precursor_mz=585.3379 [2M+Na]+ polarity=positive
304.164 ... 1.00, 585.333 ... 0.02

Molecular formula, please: C14H23N3O3. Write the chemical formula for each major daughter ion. 304.164 C14H23N3NaO3+. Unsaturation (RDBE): 5. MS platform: Bruker timsTOF Pro 2. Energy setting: 20 eV. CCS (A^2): 242.4.
